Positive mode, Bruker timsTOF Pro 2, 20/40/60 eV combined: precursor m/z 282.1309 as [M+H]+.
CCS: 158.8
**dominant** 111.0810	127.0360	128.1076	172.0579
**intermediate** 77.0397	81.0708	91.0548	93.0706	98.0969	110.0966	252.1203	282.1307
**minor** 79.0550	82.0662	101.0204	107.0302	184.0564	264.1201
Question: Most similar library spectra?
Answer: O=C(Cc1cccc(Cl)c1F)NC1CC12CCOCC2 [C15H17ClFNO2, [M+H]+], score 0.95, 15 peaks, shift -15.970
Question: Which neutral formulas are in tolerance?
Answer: C12H18F3NO3 (-0.9 ppm), C15H17F2NO2 (+3.2 ppm), C10H18ClF2N5 (+6.2 ppm); 20 CHNOPSFCl formulas within 10 ppm
Question: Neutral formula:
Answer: C15H17F2NO2
Question: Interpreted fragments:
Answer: 252.1203 C14H16F2NO+, 172.0579 C8H8F2NO+, 128.1076 C7H14NO+, 127.0360 C7H5F2+, 111.0810 C7H11O+, 110.0966 C7H12N+, 98.0969 C6H12N+, 81.0708 C6H9+
Question: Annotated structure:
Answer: O=C(Cc1cccc(F)c1F)NC1CC12CCOCC2
Question: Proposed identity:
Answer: 2-(2,3-difluorophenyl)-N-{6-oxaspiro[2.5]octan-1-yl}acetamide
